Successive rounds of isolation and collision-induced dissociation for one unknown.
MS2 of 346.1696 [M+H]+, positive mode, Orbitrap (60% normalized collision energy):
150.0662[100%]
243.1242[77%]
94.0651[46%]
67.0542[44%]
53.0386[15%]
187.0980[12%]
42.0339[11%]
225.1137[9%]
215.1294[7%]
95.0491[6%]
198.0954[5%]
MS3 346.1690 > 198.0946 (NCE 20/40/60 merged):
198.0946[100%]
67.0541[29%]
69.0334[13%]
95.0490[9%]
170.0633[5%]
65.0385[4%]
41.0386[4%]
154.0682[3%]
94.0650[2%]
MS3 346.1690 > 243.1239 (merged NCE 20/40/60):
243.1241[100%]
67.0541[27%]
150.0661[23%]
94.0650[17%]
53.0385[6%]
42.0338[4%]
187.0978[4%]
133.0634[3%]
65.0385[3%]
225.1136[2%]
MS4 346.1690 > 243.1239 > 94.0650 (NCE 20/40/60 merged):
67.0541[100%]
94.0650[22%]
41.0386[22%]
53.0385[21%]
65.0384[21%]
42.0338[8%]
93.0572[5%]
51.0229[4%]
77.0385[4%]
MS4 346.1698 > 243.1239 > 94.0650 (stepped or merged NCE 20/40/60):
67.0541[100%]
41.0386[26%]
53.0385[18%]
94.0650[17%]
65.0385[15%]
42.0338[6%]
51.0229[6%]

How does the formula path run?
C17H24N5OS+ -(C7H8N4)-> C10H16NOS+
C17H24N5OS+ -(C4H9NS)-> C13H15N4O+ -(C7H7N3O)-> C6H8N+
C17H24N5OS+ -(C4H9NS)-> C13H15N4O+ -(C7H7N3O)-> C6H8N+
formula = C17H23N5OS
smiles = Cn1c(N2CCCC(C(=O)N3CCSCC3)C2)nc2cccnc21
